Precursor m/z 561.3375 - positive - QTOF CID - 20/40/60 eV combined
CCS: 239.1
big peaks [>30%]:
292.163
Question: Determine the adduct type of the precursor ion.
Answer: [2M+Na]+
Question: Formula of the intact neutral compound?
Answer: C13H23N3O3
Question: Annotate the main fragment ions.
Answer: 292.163 C13H23N3NaO3+
